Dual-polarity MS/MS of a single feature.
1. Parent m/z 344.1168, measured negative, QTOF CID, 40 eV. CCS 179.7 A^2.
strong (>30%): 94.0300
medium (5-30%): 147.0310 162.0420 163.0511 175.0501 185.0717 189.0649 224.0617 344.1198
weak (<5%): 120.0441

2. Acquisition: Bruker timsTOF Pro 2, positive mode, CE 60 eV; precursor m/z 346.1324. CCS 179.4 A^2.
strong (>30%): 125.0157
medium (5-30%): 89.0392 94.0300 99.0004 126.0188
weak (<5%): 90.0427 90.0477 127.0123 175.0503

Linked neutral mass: 345.1241 from 344.1168 as [M-H]-; 345.1251 from 346.1324 as [M+H]+
Empirical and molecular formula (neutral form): C18H20ClN3O2
Label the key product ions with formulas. from the [M+H]+ precursor, 125.0157 C7H6Cl+, 94.0300 C5H4NO+, 90.0477 C7H6+, 89.0392 C7H5+
Give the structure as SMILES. O=C(c1cccc(=O)[nH]1)N1CCCN(Cc2ccc(Cl)cc2)CC1
